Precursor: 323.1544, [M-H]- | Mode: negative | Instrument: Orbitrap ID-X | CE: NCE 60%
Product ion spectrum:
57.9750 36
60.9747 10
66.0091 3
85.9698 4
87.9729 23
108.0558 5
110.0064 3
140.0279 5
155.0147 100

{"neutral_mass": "324.1620", "formula": "C15H24N4O2S", "fragments": "66.0091 C2N3-", "smiles": "CC1CCCC(NC(=O)C[S+]([O-])c2n[nH]c(C3CC3)n2)C1C", "name": "2-[(5-cyclopropyl-1H-1,2,4-triazol-3-yl)sulfinyl]-N-(2,3-dimethylcyclohexyl)acetamide"}
